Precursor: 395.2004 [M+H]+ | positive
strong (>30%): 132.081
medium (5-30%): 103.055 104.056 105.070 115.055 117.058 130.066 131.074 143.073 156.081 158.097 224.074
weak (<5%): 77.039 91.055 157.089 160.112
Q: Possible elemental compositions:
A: C20H30N2O4S (+1.3 ppm), C12H30Cl2F2N8 (-1.9 ppm), C24H22N6 (+6.4 ppm), C18H29F3N2O2S (+7.5 ppm); 86 CHNOPSFCl formulas within 10 ppm
Q: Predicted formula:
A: C20H30N2O4S
Q: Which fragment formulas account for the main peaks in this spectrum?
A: 143.073 C10H9N+, 132.081 C9H10N+, 117.058 C8H7N+
Q: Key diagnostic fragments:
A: 77.039 = phenyl
Q: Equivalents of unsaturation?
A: 7
Q: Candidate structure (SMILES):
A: CC(NC1CCOC2(CCOCC2)C1)c1cccc(N2CCCS2(=O)=O)c1
Q: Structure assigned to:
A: 2-{3-[1-({1,9-dioxaspiro[5.5]undecan-4-yl}amino)ethyl]phenyl}-1lambda6,2-thiazolidine-1,1-dione
Q: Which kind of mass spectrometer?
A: Bruker timsTOF Pro 2
Q: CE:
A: 60 eV
Q: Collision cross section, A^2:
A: 194.1
